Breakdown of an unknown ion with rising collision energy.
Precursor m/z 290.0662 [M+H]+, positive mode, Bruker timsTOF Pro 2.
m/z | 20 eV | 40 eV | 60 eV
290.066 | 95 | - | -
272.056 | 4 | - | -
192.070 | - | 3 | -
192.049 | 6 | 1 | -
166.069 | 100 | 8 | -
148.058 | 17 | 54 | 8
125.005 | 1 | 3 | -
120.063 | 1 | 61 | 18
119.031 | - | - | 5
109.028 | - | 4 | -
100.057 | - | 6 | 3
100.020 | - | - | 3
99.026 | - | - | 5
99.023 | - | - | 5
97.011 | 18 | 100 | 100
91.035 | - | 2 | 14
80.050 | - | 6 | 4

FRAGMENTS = 166.069 C9H12NS+; 120.063 C5H8F2N+; 91.035 C4H5F2+
FORMULA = C12H13F2NO3S
SMILES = O=C(O)C1CN(C(=O)Cc2cccs2)CC1C(F)F
